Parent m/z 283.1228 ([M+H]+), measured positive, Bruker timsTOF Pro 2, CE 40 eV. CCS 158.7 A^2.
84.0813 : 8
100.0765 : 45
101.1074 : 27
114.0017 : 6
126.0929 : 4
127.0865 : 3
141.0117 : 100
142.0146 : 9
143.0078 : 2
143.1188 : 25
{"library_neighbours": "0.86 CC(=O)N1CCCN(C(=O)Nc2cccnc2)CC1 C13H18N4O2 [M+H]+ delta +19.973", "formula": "C12H18N4O2S", "smiles": "CC(=O)N1CCCN(C(=O)Nc2nc(C)cs2)CC1"}
